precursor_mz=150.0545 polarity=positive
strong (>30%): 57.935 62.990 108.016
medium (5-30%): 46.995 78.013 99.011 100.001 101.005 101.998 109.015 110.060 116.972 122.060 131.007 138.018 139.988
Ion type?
[M+H-H2O]+
Mass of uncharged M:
167.0582
Which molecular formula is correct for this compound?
C8H9NO3
Write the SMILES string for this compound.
Cc1cccn(CC(=O)O)c1=O
Instrument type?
Orbitrap ID-X, MSn scans merged into one pseudo-MS2
Energy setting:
NCE 20/30/40/60 merged
